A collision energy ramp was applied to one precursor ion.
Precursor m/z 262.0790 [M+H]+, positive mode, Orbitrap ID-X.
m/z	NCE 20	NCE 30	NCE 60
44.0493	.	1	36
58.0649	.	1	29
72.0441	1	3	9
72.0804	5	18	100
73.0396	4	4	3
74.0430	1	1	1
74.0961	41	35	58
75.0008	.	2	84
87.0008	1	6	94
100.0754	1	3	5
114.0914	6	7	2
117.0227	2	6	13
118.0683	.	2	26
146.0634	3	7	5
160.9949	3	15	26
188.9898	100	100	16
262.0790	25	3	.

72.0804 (C4H10N+) becomes the base peak at high energy, while 188.9898 (C4H5N4OS2+) holds that role at low energy.
Q: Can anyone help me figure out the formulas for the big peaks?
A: 188.9898 C4H5N4OS2+, 160.9949 C3H5N4S2+, 118.0683 C5H12NS+, 117.0227 C2H5N4S+, 74.0961 C4H12N+, 72.0804 C4H10N+, 58.0649 C3H8N+, 44.0493 C2H6N+
Q: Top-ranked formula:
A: C8H15N5OS2
Q: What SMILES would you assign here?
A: CCN(CC)C(=O)CSc1n[nH]c(=S)n1N
